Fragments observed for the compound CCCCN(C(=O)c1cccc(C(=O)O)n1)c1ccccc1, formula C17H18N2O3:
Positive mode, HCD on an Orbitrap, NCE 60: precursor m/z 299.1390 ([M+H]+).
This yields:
MINOR (≤ 5 %) at m/z 51.0227 [C4H3+] / 78.0334 [C5H4N+] / 154.0647 / 167.0725 / 182.0834 [C12H10N2+] / 225.1384 [C15H17N2+].
MODERATE (5–30 %) at m/z 41.0384 [C3H5+] / 56.0492 / 66.0335 / 95.0487 / 96.0440 [C5H6NO+] / 106.0647 [C7H8N+] / 112.0389 / 122.0233 [C6H4NO2+] / 169.0756 [C11H9N2+] / 181.0756 [C12H9N2+] / 227.1176 [C14H15N2O+].
MAJOR (> 30 %) at m/z 94.0283 [C5H4NO+] / 140.0338 / 171.0549.
